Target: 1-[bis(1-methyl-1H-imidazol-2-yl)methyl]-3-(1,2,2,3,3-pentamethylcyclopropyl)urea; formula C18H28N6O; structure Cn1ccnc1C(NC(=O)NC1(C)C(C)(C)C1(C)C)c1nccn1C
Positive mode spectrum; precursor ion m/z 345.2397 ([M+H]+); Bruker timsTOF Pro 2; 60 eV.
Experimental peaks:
Abundant, over 30%: [175.098 [C9H11N4+] 107.061 [C6H7N2+]]
Less abundant, 5 to 30%: [83.060 [C4H7N2+] 110.071 [C5H8N3+] 148.087 93.045 [C5H5N2+] 160.074 195.059 134.072 121.076 120.056 [C6H6N3+]]
Collision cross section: 183.0
